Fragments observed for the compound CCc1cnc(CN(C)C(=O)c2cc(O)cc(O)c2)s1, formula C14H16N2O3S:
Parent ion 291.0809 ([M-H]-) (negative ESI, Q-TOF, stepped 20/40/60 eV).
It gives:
257.093 | 100
291.081 | 66 = C14H15N2O3S-
228.055 | 29
215.048 | 25
200.022 | 18
205.058 | 17
204.053 | 15
161.037 | 12
176.035 | 11
189.033 | 10
205.064 | 10
109.028 | 10 = C6H5O2-
190.036 | 7
178.052 | 6 = C9H8NO3-
166.052 | 5 = C8H8NO3-
189.028 | 5
Collision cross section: 181.0
